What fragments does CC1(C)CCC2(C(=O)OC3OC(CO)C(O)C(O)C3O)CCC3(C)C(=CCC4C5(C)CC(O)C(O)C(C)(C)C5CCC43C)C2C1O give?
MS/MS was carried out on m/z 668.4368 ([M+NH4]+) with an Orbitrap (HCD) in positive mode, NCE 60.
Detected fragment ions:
strong (>30%): 85.0280 [C4H5O2+] 93.0697 [C7H9+] 95.0852 [C7H11+] 105.0696 [C8H9+] 107.0852 [C8H11+] 119.0855 [C9H11+] 121.1009 [C9H13+] 131.0853 [C10H11+] 133.1012 [C10H13+] 135.1169 [C10H15+] 145.1011 [C11H13+] 147.1168 [C11H15+] 159.1169 [C12H15+] 161.1328 [C12H17+] 163.1117 [C11H15O+] 175.1481 [C13H19+] 177.1645 [C13H21+] 187.1482 [C14H19+] 189.1640 [C14H21+] 201.1640 [C15H21+]
